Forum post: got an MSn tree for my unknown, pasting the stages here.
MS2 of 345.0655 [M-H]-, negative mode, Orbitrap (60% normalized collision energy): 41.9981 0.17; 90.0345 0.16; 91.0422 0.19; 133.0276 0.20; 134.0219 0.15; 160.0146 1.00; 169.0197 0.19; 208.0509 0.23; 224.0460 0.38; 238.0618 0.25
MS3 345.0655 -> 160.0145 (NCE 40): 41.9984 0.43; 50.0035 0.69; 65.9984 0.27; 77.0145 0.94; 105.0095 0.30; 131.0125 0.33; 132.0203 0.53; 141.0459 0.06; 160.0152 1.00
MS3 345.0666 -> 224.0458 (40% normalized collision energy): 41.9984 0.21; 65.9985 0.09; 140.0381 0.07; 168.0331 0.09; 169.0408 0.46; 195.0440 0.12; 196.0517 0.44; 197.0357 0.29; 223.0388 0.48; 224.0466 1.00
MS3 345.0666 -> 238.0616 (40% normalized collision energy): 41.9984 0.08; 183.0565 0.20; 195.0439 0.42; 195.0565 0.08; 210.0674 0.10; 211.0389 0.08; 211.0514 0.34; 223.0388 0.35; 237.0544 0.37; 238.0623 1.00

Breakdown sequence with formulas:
C15H13N4O4S- -(C8H11NO2S)-> C7H2N3O2-
C15H13N4O4S- -(C2H5NO2S)-> C13H8N3O2-
Question: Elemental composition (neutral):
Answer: C15H14N4O4S
Question: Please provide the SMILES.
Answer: Cc1noc2ncc(NC(=O)c3cccc(NS(C)(=O)=O)c3)cc12
